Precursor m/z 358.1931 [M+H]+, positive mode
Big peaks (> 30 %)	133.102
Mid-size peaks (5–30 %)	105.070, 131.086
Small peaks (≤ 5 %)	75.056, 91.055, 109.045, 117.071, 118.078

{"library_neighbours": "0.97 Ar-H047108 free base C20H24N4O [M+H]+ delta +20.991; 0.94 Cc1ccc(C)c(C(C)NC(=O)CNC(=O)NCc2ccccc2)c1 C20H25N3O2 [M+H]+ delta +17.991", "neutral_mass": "357.1853", "formula": "C20H24FN3O2", "precursor_ion": "C20H25FN3O2+", "groups": "amide; urea; benzene ring; aryl fluoride", "smiles": "Cc1ccc(C)c(C(C)NC(=O)CNC(=O)NCc2ccc(F)cc2)c1", "instrument": "Bruker timsTOF Pro 2", "collision_energy": "40 eV", "ccs": "194.6"}
